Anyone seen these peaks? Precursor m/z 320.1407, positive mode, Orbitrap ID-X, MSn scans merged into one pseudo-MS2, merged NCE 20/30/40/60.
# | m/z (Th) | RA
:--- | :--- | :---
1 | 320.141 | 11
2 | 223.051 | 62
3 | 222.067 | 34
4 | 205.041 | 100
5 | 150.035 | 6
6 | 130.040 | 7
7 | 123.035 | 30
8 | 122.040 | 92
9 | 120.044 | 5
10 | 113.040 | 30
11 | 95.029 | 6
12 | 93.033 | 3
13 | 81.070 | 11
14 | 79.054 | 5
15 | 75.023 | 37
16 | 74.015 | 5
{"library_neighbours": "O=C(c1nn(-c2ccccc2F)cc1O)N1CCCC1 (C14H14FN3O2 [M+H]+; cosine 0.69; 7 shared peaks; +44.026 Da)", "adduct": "[M+H]+", "neutral_mass": "319.1332", "formula": "C16H18FN3O3", "smiles": "O=C(NC1CCC(O)CC1)c1nn(-c2ccccc2F)cc1O"}
